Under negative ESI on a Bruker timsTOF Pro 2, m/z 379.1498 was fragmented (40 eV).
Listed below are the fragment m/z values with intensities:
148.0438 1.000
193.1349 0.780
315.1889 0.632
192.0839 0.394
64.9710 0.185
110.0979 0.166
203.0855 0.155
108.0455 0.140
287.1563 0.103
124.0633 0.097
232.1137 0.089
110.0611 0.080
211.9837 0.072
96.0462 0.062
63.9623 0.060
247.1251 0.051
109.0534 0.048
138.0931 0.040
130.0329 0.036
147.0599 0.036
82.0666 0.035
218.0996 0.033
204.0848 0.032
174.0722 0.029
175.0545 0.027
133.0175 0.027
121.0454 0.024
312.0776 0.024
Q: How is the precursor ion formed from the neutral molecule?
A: [M-H]-
Q: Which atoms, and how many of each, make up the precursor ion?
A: C19H24FN2O3S-
Q: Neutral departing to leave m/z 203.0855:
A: C11H9FO
Q: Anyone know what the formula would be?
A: C19H25FN2O3S
Q: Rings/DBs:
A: 8
Q: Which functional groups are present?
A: amide; sulfonamide; benzene ring; aryl fluoride
Q: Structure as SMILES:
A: O=C(C1CCC1c1ccc(F)cc1)N1CC(S(=O)(=O)NC2CCCC2)C1
